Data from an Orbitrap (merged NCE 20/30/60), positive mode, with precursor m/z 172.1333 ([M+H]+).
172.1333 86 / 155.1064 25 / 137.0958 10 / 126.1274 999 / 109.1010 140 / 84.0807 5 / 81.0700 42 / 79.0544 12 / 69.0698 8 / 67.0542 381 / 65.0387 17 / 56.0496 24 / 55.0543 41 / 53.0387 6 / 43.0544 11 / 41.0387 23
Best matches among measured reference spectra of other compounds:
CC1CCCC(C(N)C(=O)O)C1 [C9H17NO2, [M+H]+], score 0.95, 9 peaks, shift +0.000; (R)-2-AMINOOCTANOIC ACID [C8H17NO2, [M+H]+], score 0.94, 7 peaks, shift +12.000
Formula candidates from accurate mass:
C9H17NO2 (+0.6 ppm)
Which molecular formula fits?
C9H17NO2
Ion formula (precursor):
C9H18NO2+
Structure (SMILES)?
CCC1CCC(N)(C(=O)O)CC1
Substance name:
1-Amino-4-ethylcyclohexanecarboxylic acid
